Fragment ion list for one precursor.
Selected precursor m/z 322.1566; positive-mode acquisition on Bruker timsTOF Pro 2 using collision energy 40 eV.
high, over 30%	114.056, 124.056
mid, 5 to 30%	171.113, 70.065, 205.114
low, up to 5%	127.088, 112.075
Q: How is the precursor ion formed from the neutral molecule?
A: [M+H]+
Q: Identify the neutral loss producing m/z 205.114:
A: C4H7NO3
Q: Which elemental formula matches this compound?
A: C16H20FN3O3
Q: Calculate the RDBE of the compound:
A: 8
Q: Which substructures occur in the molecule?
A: lactam; tertiary amine; carbamate; benzene ring; aryl fluoride
Q: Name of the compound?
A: 3-(2-{[1-(2-fluorophenyl)-2-oxopyrrolidin-3-yl](methyl)amino}ethyl)-1,3-oxazolidin-2-one
Q: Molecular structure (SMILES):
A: CN(CCN1CCOC1=O)C1CCN(c2ccccc2F)C1=O
